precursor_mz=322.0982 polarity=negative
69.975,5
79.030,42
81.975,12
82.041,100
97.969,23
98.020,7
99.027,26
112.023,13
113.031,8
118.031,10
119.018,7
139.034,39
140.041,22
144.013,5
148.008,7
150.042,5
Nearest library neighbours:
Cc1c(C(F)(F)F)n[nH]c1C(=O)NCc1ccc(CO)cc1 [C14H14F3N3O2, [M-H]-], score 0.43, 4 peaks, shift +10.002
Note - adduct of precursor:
[M-H]-
Deduce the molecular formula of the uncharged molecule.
C13H17N5O3S
Structure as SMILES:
CCOC(=O)c1sc(NC(=O)c2n[nH]nc2C)nc1C(C)C
MS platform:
Bruker timsTOF Pro 2
Energy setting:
60 eV
Collision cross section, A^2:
182.3
